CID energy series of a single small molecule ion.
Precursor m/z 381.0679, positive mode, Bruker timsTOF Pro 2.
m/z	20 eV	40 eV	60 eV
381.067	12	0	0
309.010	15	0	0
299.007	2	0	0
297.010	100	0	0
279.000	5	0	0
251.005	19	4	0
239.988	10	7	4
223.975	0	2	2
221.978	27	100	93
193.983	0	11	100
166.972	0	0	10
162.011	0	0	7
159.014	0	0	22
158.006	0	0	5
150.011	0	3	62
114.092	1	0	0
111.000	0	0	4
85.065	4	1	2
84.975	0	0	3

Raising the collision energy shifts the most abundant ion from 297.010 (C12H10ClN2O3S+) to 193.983 (C9H5ClNS+).
Q: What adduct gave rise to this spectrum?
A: [M+H]+
Q: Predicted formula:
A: C17H17ClN2O4S
Q: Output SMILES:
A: O=C(O)CN(C(=O)c1csc(-c2ccc(Cl)cc2)n1)C1CCOCC1
